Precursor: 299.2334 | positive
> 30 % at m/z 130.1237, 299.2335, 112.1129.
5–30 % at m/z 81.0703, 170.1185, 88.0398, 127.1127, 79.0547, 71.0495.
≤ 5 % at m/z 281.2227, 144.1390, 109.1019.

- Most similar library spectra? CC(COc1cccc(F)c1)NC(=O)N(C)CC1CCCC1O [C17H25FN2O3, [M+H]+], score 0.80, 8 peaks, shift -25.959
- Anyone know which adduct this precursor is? [M+H]+
- Neutral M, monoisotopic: 298.2256
- Formula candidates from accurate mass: C16H30N2O3 (+1.6 ppm), C14H27FN6 (-6.7 ppm), C9H27FN8O2 (+6.8 ppm); 5 CHNOPSFCl formulas within 10 ppm
- From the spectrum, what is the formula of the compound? C16H30N2O3
- Top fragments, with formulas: 281.2227 C16H29N2O2+; 170.1185 C9H16NO2+; 130.1237 C7H16NO+; 127.1127 C8H15O+; 112.1129 C7H14N+; 81.0703 C6H9+; 79.0547 C6H7+; 71.0495 C4H7O+
- What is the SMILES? CC(CCC1CCCO1)NC(=O)N(C)CC1CCCC1O
- Instrument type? Bruker timsTOF Pro 2
- Collision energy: stepped 20/40/60 eV
- CCS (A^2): 173.3
